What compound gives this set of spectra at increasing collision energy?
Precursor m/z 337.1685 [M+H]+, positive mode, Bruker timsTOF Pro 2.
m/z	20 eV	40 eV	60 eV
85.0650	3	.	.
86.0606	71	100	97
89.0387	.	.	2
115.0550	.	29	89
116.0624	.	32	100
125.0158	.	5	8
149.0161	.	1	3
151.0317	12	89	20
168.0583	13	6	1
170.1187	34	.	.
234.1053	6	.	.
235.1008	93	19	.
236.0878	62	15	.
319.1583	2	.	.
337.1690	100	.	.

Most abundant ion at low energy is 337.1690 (C18H26ClN2O2+); at high energy it is 116.0624 (C9H8+).
1. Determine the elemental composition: C18H25ClN2O2
2. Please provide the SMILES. CC(C)(C)C(=O)NCCCC(=O)NC1CC1c1ccccc1Cl
3. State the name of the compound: N-[2-(2-chlorophenyl)cyclopropyl]-4-(2,2-dimethylpropanamido)butanamide
